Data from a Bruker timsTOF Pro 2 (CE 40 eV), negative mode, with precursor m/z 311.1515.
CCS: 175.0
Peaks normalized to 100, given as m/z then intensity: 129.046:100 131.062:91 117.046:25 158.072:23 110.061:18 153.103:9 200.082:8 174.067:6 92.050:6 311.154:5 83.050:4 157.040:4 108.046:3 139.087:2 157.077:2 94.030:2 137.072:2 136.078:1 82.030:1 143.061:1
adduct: [M-H]-
neutral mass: 312.1586
precursor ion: C17H19N4O2-
formula: C17H20N4O2
rdbe: 10
smiles: [nH]1cc(CC(=O)NC(C)Cc2c(C)noc2C)c2cccnc12
